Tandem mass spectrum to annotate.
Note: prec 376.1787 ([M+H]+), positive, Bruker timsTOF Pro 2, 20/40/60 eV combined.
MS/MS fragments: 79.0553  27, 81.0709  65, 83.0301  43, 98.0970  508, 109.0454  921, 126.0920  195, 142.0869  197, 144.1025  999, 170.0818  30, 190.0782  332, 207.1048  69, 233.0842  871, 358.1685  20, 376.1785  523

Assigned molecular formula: C18H22FN5O3. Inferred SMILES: C(=O)(NCc1ncn(Cc2cccc(F)c2)n1)N1CC(C)CC(C(=O)O)C1. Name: 1-[({1-[(3-fluorophenyl)methyl]-1H-1,2,4-triazol-3-yl}methyl)carbamoyl]-5-methylpiperidine-3-carboxylic acid.
